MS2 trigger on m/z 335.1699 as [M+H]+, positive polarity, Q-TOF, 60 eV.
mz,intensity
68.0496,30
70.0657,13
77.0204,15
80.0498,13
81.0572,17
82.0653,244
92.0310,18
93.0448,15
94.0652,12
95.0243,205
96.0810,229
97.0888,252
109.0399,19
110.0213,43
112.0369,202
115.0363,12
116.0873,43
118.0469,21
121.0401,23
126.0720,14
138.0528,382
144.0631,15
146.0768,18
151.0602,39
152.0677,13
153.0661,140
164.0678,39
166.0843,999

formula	C14H21F3N4O2
smiles	O(C)CCn1ccc(C(=O)NC2CCC(C(F)(F)F)N(C)C2)n1
